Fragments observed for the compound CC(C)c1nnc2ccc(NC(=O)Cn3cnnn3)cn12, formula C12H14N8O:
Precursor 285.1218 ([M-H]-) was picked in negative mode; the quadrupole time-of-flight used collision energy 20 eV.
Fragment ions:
Tall (over 30%) | 257.1157, 175.0988 [C9H11N4-]
Medium (5 to 30%) | 285.1215 [C12H13N8O-], 203.0936 [C10H11N4O-]
Short (up to 5%) | 230.1040, 229.1207, 215.0932 [C11H11N4O-], 189.1144 [C10H13N4-], 160.0875 [C9H10N3-]
